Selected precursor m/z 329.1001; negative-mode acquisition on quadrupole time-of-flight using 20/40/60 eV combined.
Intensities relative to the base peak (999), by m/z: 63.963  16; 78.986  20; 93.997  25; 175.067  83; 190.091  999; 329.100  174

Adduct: [M-H]-
Candidate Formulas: C14H22N2O3S2 (+0.6 ppm), C10H18F3N4O3P (+1.6 ppm), C15H10N10 (-4.9 ppm), C9H20ClFN6O2S (+9.9 ppm); 71 CHNOPSFCl formulas within 10 ppm
Formula: C14H22N2O3S2
Smiles: CC1CCC(NS(=O)(=O)CC(=O)NCc2cccs2)CC1
